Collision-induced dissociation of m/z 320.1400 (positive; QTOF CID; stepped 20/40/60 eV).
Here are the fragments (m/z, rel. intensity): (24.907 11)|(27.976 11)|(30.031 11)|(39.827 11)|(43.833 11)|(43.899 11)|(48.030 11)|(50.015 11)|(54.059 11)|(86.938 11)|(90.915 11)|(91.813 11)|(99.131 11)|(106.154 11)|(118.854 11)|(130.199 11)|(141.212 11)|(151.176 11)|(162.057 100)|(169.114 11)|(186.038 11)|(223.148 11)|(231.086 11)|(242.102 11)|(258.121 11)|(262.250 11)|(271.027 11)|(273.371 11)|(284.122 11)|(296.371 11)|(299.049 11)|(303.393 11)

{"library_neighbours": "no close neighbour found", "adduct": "[M+H]+", "formula": "C19H17N3O2", "smiles": "CC(=O)Nc1ccc(C(=O)NCc2nccc3ccccc23)cc1"}
